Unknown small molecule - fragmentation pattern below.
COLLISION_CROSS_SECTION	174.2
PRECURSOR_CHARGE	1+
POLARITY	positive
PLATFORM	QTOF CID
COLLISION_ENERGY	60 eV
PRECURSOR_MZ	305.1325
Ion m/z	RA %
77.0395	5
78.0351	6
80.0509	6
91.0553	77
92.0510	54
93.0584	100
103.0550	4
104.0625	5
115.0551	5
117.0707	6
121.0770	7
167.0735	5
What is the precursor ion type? [M+H]+. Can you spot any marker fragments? 91.0553 = benzyl/tropylium; 77.0395 = phenyl. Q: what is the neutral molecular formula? C16H20N2O2S. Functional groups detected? sulfonamide; benzene ring; pyridine. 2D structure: CCCc1ccc(S(=O)(=O)N(C)Cc2ccccn2)cc1.
